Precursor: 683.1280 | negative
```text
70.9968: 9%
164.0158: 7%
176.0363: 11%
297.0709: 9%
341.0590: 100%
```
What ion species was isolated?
[2M-H]-
Identify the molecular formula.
C17H14N2O4S
Write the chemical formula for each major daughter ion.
176.0363 C9H6NO3-
Structure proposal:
O=C(Cc1csc(-c2ccoc2)n1)NCc1cccc(C(=O)O)c1
Instrument:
Bruker timsTOF Pro 2
Energy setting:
20/40 eV combined
CCS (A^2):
244.5
